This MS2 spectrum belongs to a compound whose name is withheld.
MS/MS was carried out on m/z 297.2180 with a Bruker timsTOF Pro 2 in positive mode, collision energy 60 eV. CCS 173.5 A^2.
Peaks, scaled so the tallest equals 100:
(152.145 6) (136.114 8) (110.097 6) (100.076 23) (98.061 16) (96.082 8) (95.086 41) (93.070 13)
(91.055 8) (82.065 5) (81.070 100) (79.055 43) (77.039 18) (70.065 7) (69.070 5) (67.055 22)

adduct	[M+H]+
neutral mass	296.2100
precursor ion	C16H29N2O3+
fragments	100.076 C5H10NO+; 95.086 C7H11+; 81.070 C6H9+; 79.055 C6H7+; 67.055 C5H7+
diagnostic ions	70.065 = pyrrolinium (proline/pyrrolidine immonium)
formula	C16H28N2O3
rdbe	4
groups	urea, pyrrolidine
smiles	O=C(NCC1COCCO1)N1CCCC1C1CCCCC1
name	2-cyclohexyl-N-[(1,4-dioxan-2-yl)methyl]pyrrolidine-1-carboxamide
